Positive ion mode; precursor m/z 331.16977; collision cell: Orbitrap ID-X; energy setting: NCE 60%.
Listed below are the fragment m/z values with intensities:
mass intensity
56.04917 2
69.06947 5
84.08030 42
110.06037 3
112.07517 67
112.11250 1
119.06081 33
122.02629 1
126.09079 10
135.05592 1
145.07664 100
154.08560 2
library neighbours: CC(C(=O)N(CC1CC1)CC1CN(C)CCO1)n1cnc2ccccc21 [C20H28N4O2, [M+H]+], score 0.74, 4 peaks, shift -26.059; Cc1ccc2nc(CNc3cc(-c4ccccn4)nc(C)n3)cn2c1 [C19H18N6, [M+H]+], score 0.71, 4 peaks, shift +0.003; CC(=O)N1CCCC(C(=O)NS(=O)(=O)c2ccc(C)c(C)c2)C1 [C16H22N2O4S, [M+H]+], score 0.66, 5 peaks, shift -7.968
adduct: [M+H]+
formula: C15H26N2O4S
smiles: CC(=O)N1CCCC(C(=O)N2CCC(C)(C)S(=O)(=O)CC2)C1
